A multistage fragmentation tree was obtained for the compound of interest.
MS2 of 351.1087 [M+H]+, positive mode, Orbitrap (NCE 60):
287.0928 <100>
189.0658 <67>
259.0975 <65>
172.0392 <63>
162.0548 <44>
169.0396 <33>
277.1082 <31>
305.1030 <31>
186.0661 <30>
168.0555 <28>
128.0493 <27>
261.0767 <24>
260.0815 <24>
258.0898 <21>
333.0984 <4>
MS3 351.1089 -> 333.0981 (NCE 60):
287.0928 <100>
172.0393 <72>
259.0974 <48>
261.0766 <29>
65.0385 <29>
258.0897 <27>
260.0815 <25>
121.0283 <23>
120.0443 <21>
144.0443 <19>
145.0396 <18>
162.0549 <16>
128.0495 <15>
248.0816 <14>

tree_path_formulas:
C18H15N4O4+ -(H2O)-> C18H13N4O3+
- What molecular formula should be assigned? C18H14N4O4
- Structural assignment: O=C(O)c1cccc(Nc2ccnc(Nc3ccccc3C(=O)O)n2)c1
